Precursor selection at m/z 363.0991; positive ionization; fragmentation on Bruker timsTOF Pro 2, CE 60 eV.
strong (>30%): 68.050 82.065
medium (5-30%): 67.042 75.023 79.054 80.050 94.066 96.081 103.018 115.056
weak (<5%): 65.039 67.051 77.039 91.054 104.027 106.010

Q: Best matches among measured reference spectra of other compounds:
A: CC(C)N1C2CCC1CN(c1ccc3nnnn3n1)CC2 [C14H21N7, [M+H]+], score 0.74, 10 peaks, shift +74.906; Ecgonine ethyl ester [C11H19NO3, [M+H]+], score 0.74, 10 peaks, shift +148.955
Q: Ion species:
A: [M+H]+
Q: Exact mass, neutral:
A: 362.0912
Q: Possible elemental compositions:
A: C15H17F3N2O3S (+1.7 ppm), C10H24ClN4O4PS (-7.2 ppm), C17H16ClFN4O2 (-7.6 ppm), C15H14F4N2O4 (+7.9 ppm); 131 CHNOPSFCl formulas within 10 ppm
Q: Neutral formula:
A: C15H17F3N2O3S
Q: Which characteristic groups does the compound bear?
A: amide; sulfonamide; benzene ring; trifluoromethyl
Q: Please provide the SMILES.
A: c1cc(C(=O)NCC(F)(F)F)ccc1S(=O)(=O)N(CC=C)C1CC1
